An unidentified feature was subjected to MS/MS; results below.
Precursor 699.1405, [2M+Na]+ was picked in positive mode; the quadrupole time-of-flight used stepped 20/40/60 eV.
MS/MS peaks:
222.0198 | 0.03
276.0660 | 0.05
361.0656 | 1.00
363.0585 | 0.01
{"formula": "C15H18N2O3S2", "smiles": "CCC(C)(NS(=O)(=O)c1ccc2c(c1)CCO2)c1nccs1", "name": "N-[2-(1,3-thiazol-2-yl)butan-2-yl]-2,3-dihydro-1-benzofuran-5-sulfonamide"}
